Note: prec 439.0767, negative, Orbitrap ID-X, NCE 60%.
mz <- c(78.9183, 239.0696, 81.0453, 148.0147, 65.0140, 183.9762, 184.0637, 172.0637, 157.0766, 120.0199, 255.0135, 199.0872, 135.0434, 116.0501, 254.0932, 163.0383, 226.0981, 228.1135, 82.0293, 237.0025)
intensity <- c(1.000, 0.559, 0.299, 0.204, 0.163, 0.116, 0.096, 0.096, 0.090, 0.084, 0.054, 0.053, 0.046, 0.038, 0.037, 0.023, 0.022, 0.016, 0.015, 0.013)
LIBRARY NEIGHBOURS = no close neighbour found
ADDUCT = [M-H]-
FORMULA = C21H21BrN4O2
DIAGNOSTIC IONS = 78.9183 = bromide
SMILES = Cc1cc(Br)ccc1NC(=O)CN(C)C(=O)c1cc(Cc2ccccc2)[nH]n1
